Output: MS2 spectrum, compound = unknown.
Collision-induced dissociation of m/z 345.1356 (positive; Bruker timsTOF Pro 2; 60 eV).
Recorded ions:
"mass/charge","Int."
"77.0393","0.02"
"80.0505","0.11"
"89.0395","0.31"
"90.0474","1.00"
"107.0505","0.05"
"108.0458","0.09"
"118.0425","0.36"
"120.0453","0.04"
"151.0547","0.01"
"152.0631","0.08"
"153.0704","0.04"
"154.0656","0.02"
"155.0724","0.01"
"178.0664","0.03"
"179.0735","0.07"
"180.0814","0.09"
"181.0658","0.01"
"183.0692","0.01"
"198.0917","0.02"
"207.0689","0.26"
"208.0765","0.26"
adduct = [M+H]+
neutral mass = 344.1273
precursor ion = C20H17N4O2+
fragments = 208.0765 C14H10NO+; 180.0814 C13H10N+; 179.0735 C13H9N+; 108.0458 C6H6NO+; 107.0505 C7H7O+; 90.0474 C7H6+; 89.0395 C7H5+; 80.0505 C5H6N+
formula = C20H16N4O2
rdbe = 15
groups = amide, phenol, benzene ring
smiles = Oc1ccccc1NC(=O)c1ccc(Cn2nnc3ccccc32)cc1
